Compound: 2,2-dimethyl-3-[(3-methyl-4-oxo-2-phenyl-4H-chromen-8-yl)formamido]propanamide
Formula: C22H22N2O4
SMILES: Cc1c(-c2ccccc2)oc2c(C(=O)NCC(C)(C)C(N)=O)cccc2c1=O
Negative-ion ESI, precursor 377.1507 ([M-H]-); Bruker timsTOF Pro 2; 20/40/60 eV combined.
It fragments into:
141.067/51.9 C6H9N2O2-
207.082/11.1 C15H11O-
209.061/43.0
235.077/27.0 C16H11O2-
359.144/4.6 C22H19N2O3-
377.151/100.0 C22H21N2O4-
CCS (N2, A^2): 193.9
